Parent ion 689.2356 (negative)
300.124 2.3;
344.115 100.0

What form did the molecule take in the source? [2M-H]-
Predicted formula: C18H19NO6
Output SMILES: c1cc2c(cc1C(C)(C)C(=O)NCc1ccc(C(=O)O)o1)OCCO2
Name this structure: 5-{[2-(2,3-dihydro-1,4-benzodioxin-6-yl)-2-methylpropanamido]methyl}furan-2-carboxylic acid
Which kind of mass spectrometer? Bruker timsTOF Pro 2
Energy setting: 20 eV
CCS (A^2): 245.2
